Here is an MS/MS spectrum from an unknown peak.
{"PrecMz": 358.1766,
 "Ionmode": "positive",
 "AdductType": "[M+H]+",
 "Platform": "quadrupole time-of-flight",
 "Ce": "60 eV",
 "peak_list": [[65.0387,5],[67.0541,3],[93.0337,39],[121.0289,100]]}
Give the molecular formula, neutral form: C19H23N3O4. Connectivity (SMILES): O=C(NC1CC(O)C1n1cccn1)c1ccc(OC2CCOCC2)cc1. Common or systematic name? N-[(1S,2R,3R)-3-hydroxy-2-(1H-pyrazol-1-yl)cyclobutyl]-4-(oxan-4-yloxy)benzamide.
